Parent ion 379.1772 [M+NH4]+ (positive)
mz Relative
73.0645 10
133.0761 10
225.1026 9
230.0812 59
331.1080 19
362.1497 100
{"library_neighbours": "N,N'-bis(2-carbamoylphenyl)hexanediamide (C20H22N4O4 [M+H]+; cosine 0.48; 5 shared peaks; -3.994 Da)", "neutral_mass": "361.1426", "formula": "C21H19N3O3", "fragments": "362.1497 C21H20N3O3+; 331.1080 C20H15N2O3+; 133.0761 C8H9N2+", "rdbe": "14", "groups": "amide; benzene ring", "smiles": "CNC(=O)c1cccc(NC(=O)c2nc(-c3ccccc3)oc2C2CC2)c1", "instrument": "Orbitrap ID-X", "collision_energy": "NCE 15"}
